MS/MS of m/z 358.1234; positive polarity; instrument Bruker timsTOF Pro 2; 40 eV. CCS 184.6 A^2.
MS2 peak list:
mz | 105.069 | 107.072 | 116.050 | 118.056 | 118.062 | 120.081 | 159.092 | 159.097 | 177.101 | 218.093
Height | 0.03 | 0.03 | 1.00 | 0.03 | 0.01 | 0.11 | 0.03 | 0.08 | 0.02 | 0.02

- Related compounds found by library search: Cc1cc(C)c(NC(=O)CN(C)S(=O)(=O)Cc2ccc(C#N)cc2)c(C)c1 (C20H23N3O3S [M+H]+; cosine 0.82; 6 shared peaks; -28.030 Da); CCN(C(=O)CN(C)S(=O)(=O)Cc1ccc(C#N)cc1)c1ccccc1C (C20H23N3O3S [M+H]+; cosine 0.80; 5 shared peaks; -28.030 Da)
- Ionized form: [M+H]+
- Formulas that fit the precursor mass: C18H19N3O3S (+4.0 ppm), C12H19ClF3N5O2 (-5.1 ppm), C13H19F4N3O2S (+7.6 ppm); 82 CHNOPSFCl formulas within 10 ppm
- Best-fit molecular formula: C18H19N3O3S
- Single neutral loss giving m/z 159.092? C8H9NO3S
- Please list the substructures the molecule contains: amide; nitrile; sulfonamide; benzene ring
- Please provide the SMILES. Cc1ccccc1NC(=O)CN(C)S(=O)(=O)Cc1ccc(C#N)cc1
